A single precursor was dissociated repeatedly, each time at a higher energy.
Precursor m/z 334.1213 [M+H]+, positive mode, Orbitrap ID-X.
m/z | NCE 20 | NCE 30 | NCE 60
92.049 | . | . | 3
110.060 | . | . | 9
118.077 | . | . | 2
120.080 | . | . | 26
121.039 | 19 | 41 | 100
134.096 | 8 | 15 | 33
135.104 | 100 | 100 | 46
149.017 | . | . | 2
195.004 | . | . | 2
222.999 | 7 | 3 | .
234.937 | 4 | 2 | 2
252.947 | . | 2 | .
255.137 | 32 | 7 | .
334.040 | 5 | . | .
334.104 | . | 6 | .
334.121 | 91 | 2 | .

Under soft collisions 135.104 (C9H13N+) leads; under hard collisions 121.039 (C6H5N2O+) leads.
Top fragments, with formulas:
255.137 C15H17N3O+; 135.104 C9H13N+; 134.096 C9H12N+; 121.039 C6H5N2O+; 120.080 C8H10N+
Identify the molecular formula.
C16H19N3O3S
Name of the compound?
2-[2,5-dimethyl(methylsulfonyl)anilino]-N-(3-pyridinyl)acetamide
Structure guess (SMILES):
N(C(=O)CN(c1cc(C)ccc1C)S(C)(=O)=O)c1cccnc1
